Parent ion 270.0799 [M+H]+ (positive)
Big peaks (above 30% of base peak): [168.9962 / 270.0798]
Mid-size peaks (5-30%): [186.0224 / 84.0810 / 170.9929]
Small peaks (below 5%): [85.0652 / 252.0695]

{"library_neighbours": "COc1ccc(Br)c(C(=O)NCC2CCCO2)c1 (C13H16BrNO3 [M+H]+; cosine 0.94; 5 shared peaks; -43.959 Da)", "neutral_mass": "269.0722", "candidate_formulas": "C12H15NO4S (+1.7 ppm), C14H17Cl2N (-4.4 ppm), C13H8FN5O (+5.0 ppm), C10H12FN5OS (-7.6 ppm), C11H18Cl2FNO (-8.6 ppm); 23 CHNOPSFCl formulas within 10 ppm", "formula": "C12H15NO4S", "fragments": "186.0224 C7H8NO3S+, 168.9962 C7H5O3S+, 84.0810 C5H10N+", "rdbe": "6", "groups": "ester, amide, methoxy, thiophene", "name": "methyl 5-[(2-methyloxolan-3-yl)carbamoyl]thiophene-2-carboxylate", "smiles": "COC(=O)c1ccc(C(=O)NC2CCOC2C)s1", "instrument": "Bruker timsTOF Pro 2", "collision_energy": "20 eV", "ccs": "158.3"}
